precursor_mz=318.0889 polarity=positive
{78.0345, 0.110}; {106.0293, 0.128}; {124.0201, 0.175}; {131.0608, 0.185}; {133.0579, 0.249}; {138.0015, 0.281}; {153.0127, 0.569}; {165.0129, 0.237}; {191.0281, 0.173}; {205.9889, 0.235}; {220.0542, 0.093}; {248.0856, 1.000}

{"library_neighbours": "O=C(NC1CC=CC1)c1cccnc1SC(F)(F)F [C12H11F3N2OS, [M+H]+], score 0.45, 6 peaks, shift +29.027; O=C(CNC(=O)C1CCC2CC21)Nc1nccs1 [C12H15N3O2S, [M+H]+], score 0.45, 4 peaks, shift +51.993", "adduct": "[M+H]+", "neutral_mass": "317.0810", "formula": "C13H14F3N3OS", "precursor_ion": "C13H15F3N3OS+", "smiles": "CCN(CC(C)C#N)C(=O)c1cccnc1SC(F)(F)F", "name": "N-(2-cyano-2-methylethyl)-N-ethyl-2-[(trifluoromethyl)sulfanyl]pyridine-3-carboxamide", "instrument": "Bruker timsTOF Pro 2", "collision_energy": "40 eV", "ccs": "163.7"}
